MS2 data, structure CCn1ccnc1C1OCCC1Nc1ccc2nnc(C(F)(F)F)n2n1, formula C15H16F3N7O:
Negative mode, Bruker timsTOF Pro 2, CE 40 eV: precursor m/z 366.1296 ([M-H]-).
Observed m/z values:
mass/charge	88.001	97.041	159.017	160.013	172.031	175.024	187.024	202.035	240.050	266.055	366.132
height	6	29	16	19	7	40	89	100	10	4	8
